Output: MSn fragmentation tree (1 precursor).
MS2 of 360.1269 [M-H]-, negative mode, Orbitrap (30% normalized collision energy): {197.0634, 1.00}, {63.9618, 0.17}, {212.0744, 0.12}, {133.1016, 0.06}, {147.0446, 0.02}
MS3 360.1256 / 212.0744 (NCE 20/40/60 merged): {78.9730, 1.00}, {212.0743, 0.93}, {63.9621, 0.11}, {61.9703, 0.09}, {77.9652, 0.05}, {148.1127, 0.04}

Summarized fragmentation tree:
C19H22NO4S-, minus C9H8O2 gives C10H14NO2S-
Formula: C19H23NO4S
Smiles: Cc1cc(C)c(C)c(S(=O)(=O)NC(Cc2ccccc2)C(=O)O)c1C
